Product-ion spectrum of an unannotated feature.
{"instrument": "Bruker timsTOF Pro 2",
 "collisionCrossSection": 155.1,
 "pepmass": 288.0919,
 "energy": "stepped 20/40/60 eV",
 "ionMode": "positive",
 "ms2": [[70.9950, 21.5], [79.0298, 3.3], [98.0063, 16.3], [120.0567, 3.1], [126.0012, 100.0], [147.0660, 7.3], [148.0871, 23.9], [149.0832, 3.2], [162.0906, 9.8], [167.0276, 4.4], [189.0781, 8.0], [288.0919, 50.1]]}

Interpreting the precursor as [M+H-CH3OH]+ gives M = 288.0919 + 31.0189, i.e. 319.1108 Da.
Even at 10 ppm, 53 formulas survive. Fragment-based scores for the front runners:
C14H17N5O2S +1.7 ppm, 100%
C11H18FN5O3S -1.9 ppm, 100%
C11H15F2N5O4 +5.1 ppm, 100%
Coverage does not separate C14H17N5O2S from C11H15F2N5O4; the formula is C14H17N5O2S (+1.7 ppm, RDBE 9).
Taking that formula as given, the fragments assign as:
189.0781 C9H9N4O+, loss of C4H5NS
148.0871 C8H10N3+, loss of C5H4N2OS
147.0660 C7H7N4+, loss of C6H7NOS
126.0012 C5H4NOS+, loss of C8H10N4
98.0063 C4H4NS+, loss of C9H10N4O
Result: 2-{4-[4-(methoxymethyl)-1,3-thiazole-5-carbonyl]piperazin-1-yl}pyrazine | C14H17N5O2S | COCc1ncsc1C(=O)N1CCN(c2cnccn2)CC1
